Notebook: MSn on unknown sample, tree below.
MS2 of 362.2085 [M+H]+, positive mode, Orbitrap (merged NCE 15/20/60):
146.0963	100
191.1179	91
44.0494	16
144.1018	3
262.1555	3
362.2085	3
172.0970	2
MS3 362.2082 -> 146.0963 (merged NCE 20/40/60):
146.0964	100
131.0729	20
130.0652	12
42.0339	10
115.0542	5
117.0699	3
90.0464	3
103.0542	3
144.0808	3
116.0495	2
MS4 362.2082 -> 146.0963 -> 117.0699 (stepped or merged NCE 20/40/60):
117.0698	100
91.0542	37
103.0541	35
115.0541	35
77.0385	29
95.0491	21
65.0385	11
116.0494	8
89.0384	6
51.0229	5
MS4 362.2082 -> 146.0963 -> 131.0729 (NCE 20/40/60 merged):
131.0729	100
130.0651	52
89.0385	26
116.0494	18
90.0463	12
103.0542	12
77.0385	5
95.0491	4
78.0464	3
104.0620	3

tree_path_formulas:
C19H28N3O4+ -(C9H16N2O4)-> C10H12N+ -(CH3N)-> C9H9+
C19H28N3O4+ -(C9H16N2O4)-> C10H12N+ -(CH3)-> C9H9N+
{"formula": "C19H27N3O4", "class": "Organic acids and derivatives > Carboxylic acids and derivatives > Amino acids, peptides, and analogues", "smiles": "CC(NC(=O)C(O)C(C)C)C(=O)NC1C(=O)N(C)CCc2ccccc21", "name": "Semagacestat"}
